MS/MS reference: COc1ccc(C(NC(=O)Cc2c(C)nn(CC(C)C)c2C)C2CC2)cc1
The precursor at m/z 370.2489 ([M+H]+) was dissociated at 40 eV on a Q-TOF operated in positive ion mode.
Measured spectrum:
91.055:106 105.070:48 107.050:66 109.076:157 119.050:77 121.065:65 129.071:79 131.086:41 137.071:43 146.073:160 154.098:153 161.097:999 165.139:53 210.161:153 314.188:124 370.251:154
Collision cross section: 201.0
